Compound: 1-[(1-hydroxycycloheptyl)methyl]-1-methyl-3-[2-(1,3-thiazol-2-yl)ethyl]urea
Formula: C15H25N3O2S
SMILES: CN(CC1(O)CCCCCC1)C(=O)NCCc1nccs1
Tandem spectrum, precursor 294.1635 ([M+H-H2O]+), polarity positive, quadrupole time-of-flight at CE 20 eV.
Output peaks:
155.0278 999
140.1439 595
294.1644 441
95.0607 275
186.0702 91
129.0488 89
109.1018 51
112.0211 32
196.0888 24
166.1235 24
